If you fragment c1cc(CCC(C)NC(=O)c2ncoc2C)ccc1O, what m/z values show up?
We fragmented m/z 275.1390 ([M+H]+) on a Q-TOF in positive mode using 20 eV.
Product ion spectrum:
MZ:107.050, relInt:100, ann:C7H7O+
MZ:110.024, relInt:43, ann:C5H4NO2+
MZ:127.051, relInt:43, ann:C5H7N2O2+
MZ:149.096, relInt:6, ann:C10H13O+
MZ:275.140, relInt:7, ann:C15H19N2O3+
CCS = 157.8
